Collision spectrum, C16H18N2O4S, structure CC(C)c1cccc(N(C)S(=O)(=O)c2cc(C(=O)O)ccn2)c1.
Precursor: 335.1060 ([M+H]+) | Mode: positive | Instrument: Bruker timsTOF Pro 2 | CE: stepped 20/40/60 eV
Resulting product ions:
M/Z;int;assignment
106.0656;3;C7H8N+
118.0660;2;
119.0736;14;
120.0806;7;
121.0890;17;
134.0969;40;C9H12N+
148.1124;5;C10H14N+
149.1204;100;C10H15N+
213.0661;3;
229.0976;5;
271.1446;7;
CCS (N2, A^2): 177.9
